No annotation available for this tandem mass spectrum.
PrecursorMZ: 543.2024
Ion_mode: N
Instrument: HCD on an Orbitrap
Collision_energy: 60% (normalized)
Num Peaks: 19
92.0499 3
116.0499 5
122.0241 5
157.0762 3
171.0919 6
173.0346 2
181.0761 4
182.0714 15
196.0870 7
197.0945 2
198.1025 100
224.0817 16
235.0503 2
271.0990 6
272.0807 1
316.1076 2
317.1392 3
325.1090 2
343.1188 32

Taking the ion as [M+HCOO]-, the neutral mass is 543.2024 - 44.9982 = 498.2042 Da.
formula_candidates=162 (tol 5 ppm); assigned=C32H26N4O2; error=-2.8 ppm; rdbe=22
Key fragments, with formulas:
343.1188 C20H15N4O2-, loss of C13H12O2
224.0817 C13H10N3O-, loss of C20H17NO3
198.1025 C12H12N3-, loss of C21H15NO4
196.0870 C12H10N3-, loss of C21H17NO4
182.0714 C11H8N3-, loss of C22H19NO4
Portions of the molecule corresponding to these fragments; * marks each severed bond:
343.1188 *C(=O)Nc1ccc(C(=O)N2CCc3[nH]c(C)nc3-c3ccccc32)cc1
224.0817 *C(=O)N1CCc2[nH]c(C)nc2-c2ccccc21
198.1025 *N1CCc2[nH]c(C)nc2-c2ccccc21
196.0870 *N1CCc2[nH]c(C)nc2-c2ccccc21
Identification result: Conivaptan (C32H26N4O2) with SMILES Cc1nc2c([nH]1)CCN(C(=O)c1ccc(NC(=O)c3ccccc3-c3ccccc3)cc1)c1ccccc1-2.
